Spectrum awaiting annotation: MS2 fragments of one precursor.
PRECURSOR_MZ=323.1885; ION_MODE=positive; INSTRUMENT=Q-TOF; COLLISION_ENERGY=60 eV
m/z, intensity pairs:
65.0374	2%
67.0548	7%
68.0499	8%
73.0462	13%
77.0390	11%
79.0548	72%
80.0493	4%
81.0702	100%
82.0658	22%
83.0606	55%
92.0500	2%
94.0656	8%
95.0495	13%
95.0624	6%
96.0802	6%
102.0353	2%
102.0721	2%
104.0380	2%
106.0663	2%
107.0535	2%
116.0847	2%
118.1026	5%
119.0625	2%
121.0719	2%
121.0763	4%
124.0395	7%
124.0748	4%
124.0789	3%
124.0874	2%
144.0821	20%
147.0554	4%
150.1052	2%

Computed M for [M+H]+: 323.1885 - 1.0073 = 322.1812
formula_candidates=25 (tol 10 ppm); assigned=C16H23FN4O2; error=+2.2 ppm; rdbe=7
Fragment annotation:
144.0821 C7H11FNO+, loss of C9H13N3O
95.0495 C6H7O+, loss of C10H17FN4O
83.0606 C4H7N2+, loss of C12H17FN2O2
82.0658 C5H8N+, loss of C11H16FN3O2
81.0702 C6H9+, loss of C10H15FN4O2
79.0548 C6H7+, loss of C10H17FN4O2
73.0462 C4H6F+, loss of C12H18N4O2
The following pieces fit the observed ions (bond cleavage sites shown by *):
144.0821 *C(=O)N1CCC(CF)CC1
83.0606 *c1ccnn1C
82.0658 *C1CCN(*)CC1
What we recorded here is 4-[4-(fluoromethyl)piperidine-1-carbonyl]-1-methyl-5-(1-methyl-1H-pyrazol-5-yl)pyrrolidin-2-one, with formula C16H23FN4O2 and SMILES CN1C(=O)CC(C(=O)N2CCC(CF)CC2)C1c1ccnn1C.
